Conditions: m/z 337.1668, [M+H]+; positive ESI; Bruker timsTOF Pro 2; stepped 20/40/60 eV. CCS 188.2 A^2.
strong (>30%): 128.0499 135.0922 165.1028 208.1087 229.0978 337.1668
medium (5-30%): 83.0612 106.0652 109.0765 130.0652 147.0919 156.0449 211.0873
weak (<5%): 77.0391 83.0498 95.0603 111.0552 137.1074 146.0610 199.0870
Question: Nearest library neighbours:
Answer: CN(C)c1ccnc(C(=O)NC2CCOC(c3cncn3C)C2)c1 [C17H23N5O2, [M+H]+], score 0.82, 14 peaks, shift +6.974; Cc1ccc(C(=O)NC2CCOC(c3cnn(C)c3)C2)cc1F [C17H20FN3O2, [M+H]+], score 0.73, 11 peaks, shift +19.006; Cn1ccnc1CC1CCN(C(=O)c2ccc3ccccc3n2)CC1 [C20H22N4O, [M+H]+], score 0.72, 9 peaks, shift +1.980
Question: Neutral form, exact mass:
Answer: 336.1586
Question: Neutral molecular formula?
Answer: C19H20N4O2
Question: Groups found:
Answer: amide, benzene ring, pyridine, imidazole
Question: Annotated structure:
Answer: Cn1cncc1C1CC(NC(=O)c2nccc3ccccc23)CCO1
